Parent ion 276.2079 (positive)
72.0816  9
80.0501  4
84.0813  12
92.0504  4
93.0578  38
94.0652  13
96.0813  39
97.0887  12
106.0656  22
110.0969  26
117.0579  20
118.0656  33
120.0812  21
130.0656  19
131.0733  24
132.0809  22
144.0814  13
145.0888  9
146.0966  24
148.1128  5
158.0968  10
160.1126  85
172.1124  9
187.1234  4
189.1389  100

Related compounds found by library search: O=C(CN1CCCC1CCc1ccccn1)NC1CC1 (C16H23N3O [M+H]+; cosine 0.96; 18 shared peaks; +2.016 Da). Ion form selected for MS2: [M+H]+. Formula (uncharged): C16H25N3O. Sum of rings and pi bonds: 6. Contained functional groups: amide, tertiary amine, pyridine, pyrrolidine. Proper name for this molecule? N-propyl-2-[(2R)-2-[2-(pyridin-2-yl)ethyl]pyrrolidin-1-yl]acetamide. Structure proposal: CCCNC(=O)CN1CCCC1CCc1ccccn1. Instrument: Bruker timsTOF Pro 2. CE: 40 eV. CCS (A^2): 167.3.
